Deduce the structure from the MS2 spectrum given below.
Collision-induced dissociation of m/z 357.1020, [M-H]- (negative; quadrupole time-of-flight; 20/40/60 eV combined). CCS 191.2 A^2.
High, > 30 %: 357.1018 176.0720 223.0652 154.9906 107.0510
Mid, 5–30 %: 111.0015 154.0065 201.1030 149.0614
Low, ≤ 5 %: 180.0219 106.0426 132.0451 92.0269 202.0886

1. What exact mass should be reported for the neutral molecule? 358.1084
2. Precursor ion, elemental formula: C19H18ClN2O3-
3. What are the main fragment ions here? 223.0652 C11H12ClN2O-, 176.0720 C10H10NO2-, 154.0065 C7H5ClNO-, 111.0015 C6H4Cl-, 107.0510 C7H7O-
4. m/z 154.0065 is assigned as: C7H5ClNO-
5. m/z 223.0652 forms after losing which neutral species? C8H6O2
6. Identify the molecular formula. C19H19ClN2O3
7. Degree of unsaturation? 11
8. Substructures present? amide; phenol; benzene ring; piperazine; aryl chloride
9. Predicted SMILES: Cc1ccc(C(=O)N2CCN(C(=O)c3ccc(Cl)cc3)CC2)c(O)c1
10. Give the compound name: 2-[4-(4-chlorobenzoyl)piperazine-1-carbonyl]-5-methylphenol
